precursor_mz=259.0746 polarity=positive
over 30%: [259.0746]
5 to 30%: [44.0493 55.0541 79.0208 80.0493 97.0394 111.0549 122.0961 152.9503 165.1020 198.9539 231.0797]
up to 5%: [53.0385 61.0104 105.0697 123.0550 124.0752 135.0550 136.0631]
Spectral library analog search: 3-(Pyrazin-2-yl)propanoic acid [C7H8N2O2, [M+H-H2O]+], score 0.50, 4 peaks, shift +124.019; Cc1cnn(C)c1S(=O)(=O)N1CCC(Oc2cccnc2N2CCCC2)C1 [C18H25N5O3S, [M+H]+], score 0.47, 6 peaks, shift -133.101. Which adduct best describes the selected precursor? [M+H-H2O]+. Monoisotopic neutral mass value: 276.0780. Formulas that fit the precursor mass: C13H13ClN4O (+0.4 ppm), C10H16N2O5S (-0.4 ppm), C8H18F2N2O2S2 (+0.4 ppm); 20 CHNOPSFCl formulas within 5 ppm. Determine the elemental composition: C10H16N2O5S. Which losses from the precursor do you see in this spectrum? CO (carbon monoxide) to 231.0797. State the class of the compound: Organoheterocyclic compounds > Biotin and derivatives. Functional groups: carboxylic acid; sulfone; urea. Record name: Biotin sulfone. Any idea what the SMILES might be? O=C(O)CCCCC1C2NC(=O)NC2CS1(=O)=O. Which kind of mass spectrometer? Orbitrap ID-X, MSn scans merged into one pseudo-MS2. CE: NCE 20/40/45/60 merged.
